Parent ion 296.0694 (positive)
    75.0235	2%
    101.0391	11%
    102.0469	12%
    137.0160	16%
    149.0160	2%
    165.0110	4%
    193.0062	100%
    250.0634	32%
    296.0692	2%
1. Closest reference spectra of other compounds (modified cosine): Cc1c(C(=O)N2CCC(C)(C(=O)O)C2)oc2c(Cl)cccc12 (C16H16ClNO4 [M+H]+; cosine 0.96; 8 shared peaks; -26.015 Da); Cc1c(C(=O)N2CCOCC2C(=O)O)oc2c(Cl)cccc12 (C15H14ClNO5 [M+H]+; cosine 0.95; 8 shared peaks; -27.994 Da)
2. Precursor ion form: [M+H]+
3. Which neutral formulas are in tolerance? C7H14ClN7O2S (+1.0 ppm), C9H11F2N3O6 (+1.8 ppm), C12H13N3O4S (-1.9 ppm), C14H14ClNO4 (+3.3 ppm), C16H5N7 (+5.0 ppm); 51 CHNOPSFCl formulas within 10 ppm
4. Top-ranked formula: C14H14ClNO4
5. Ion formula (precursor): C14H15ClNO4+
6. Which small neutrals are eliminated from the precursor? CH2O2 (formic acid (or H2O + CO)) to 250.0634
7. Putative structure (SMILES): Cc1c(C(=O)NC(C)(C)C(=O)O)oc2c(Cl)cccc12
8. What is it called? 2-[(7-chloro-3-methyl-1-benzofuran-2-yl)formamido]-2-methylpropanoic acid
9. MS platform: Bruker timsTOF Pro 2
10. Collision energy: 20/40/60 eV combined
